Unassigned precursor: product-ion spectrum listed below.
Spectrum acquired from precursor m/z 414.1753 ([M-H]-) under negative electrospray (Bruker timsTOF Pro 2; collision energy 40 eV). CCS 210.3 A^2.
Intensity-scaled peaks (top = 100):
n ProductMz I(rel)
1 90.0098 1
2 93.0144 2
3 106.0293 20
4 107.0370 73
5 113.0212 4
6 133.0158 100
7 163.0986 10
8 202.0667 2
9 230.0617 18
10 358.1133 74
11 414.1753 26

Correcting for [M-H]-, the parent compound comes out at 414.1753 + 1.0073 = 415.1826 Da.
Of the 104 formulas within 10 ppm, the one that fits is C21H23F2N5O2 (+1.4 ppm, RDBE 12).
Key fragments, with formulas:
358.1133 C17H14F2N5O2-, loss of butene (C4H8)
163.0986 C8H11N4-, loss of C13H11F2NO2
133.0158 C5HN4O-, loss of C16H21F2NO
113.0212 C6H3F2-, loss of C15H19N5O2
106.0293 C6H4NO-, loss of C15H18F2N4O
Spectrum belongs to N-(1-tert-butyl-4-cyano-1H-pyrazol-3-yl)-1-(2,4-difluorobenzoyl)piperidine-4-carboxamide (C21H23F2N5O2); structure given as CC(C)(C)n1cc(C#N)c(NC(=O)C2CCN(C(=O)c3ccc(F)cc3F)CC2)n1.
